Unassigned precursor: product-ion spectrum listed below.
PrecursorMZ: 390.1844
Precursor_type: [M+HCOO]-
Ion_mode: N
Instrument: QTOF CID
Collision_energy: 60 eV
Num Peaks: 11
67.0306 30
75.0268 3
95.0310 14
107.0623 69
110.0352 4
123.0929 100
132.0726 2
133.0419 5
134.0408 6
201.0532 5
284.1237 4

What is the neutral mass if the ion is [M+HCOO]-? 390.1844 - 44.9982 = 345.1862 Da.
Accurate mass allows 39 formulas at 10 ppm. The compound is C19H24FN3O2 (+2.7 ppm, 9 rings plus double bonds).
Explained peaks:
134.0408 C8H5FN-, loss of C12H20N2O4
123.0929 C7H11N2-, loss of C13H14FNO4
110.0352 C4H4N3O-, loss of C16H21FO3
95.0310 C6H4F-, loss of C14H21N3O4
67.0306 C3H3N2-, loss of C17H22FNO4
Matched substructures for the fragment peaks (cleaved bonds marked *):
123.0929 *c1cnn(C(C)(C)C)c1
110.0352 *NC(=O)c1cnn(*)c1
95.0310 *c1cccc(F)c1
67.0306 *c1cnn(*)c1
The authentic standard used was 1-tert-butyl-N-[4-(3-fluorophenyl)oxan-4-yl]-1H-pyrazole-4-carboxamide, C19H24FN3O2, SMILES CC(C)(C)n1cc(C(=O)NC2(c3cccc(F)c3)CCOCC2)cn1.
Exact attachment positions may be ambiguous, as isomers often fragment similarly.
